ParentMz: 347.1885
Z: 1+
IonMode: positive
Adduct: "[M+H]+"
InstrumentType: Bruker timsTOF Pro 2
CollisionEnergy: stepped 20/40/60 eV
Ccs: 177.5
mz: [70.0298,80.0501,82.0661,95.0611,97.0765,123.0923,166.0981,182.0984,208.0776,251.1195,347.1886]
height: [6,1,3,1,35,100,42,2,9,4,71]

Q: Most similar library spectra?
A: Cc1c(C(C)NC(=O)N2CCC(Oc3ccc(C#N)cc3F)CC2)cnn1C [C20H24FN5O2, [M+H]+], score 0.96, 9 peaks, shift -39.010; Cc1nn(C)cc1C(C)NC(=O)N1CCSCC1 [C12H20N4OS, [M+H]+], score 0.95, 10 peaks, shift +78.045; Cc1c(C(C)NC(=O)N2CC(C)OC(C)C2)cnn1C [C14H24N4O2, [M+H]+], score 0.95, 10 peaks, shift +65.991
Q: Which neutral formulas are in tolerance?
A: C18H23FN4O2 (+2.1 ppm), C16H28FN2O3P (-2.7 ppm), C18H28F2O2S (+9.9 ppm); 46 CHNOPSFCl formulas within 10 ppm
Q: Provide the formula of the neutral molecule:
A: C18H23FN4O2
Q: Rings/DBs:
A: 9
Q: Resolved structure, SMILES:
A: Cc1nn(C)cc1C(C)NC(=O)N1CCOC(c2cccc(F)c2)C1
Q: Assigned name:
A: N-[1-(1,3-dimethyl-1H-pyrazol-4-yl)ethyl]-2-(3-fluorophenyl)morpholine-4-carboxamide
